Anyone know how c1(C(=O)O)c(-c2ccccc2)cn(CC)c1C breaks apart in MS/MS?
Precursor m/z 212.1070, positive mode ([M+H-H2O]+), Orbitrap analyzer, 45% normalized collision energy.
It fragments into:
strong (>30%): 115.054 128.062 129.070 156.081 [C11H10N+] 182.060 [C12H8NO+] 183.068 [C12H9NO+] 184.076 [C12H10NO+] 212.107 [C14H14NO+]
medium (5-30%): 154.065 [C11H8N+] 155.073 [C11H9N+] 168.081 [C12H10N+] 169.052 [C11H7NO+]
